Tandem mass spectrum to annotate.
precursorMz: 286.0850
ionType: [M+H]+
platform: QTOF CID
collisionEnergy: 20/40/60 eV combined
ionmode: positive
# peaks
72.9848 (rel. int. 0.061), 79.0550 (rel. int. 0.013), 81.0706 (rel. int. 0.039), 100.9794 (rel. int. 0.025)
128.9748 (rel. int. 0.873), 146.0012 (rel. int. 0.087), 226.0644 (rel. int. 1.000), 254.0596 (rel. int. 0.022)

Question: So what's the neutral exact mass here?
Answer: 285.0768
Question: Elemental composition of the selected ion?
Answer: C13H17ClNO4+
Question: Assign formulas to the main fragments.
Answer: 226.0644 C11H13ClNO2+, 146.0012 C5H5ClNO2+, 128.9748 C5H2ClO2+, 81.0706 C6H9+, 72.9848 C3H2Cl+
Question: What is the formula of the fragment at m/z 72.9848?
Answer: C3H2Cl+
Question: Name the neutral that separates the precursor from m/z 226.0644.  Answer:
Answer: C2H4O2
Question: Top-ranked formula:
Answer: C13H16ClNO4
Question: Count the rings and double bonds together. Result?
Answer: 6
Question: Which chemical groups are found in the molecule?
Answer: ester; amide; methoxy; furan; aryl chloride
Question: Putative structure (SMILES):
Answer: COC(=O)C1(NC(=O)c2ccc(Cl)o2)CCCCC1
